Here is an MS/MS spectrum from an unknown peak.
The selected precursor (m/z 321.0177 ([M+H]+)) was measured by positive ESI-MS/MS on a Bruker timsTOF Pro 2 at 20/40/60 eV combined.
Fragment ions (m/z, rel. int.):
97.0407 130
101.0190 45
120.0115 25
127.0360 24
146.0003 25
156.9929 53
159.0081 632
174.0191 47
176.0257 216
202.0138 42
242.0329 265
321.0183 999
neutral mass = 320.0101
precursor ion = C11H11F2N2O3S2+
fragments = 242.0329 C10H8F2N2OS+, 176.0257 C5H8N2O3S+
formula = C11H10F2N2O3S2
rdbe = 7
groups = thioether, benzene ring, aryl fluoride
smiles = CS(=O)(=O)Cc1noc(CSc2ccc(F)c(F)c2)n1
